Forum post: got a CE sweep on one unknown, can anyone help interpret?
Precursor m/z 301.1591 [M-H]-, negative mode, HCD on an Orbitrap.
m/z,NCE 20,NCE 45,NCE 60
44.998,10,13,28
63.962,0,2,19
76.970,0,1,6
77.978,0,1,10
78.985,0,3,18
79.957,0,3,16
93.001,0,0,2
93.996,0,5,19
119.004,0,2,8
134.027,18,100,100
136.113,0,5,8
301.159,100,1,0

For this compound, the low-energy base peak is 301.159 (C14H25N2O3S-) and the high-energy base peak is 134.027 (C4H8NO2S-).
Formula	C14H26N2O3S
Smiles	CC(C)(NS(C)(=O)=O)C(=O)N1CCC2(CCCC2)CC1
